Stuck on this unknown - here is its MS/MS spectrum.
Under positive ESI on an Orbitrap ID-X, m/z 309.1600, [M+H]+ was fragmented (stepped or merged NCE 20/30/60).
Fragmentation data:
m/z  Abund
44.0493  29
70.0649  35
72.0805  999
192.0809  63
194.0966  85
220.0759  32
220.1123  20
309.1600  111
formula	C19H20N2O2
smiles	c1ccc2c(n1)C=Cc1ccccc1C2C(=O)OCCN(C)C
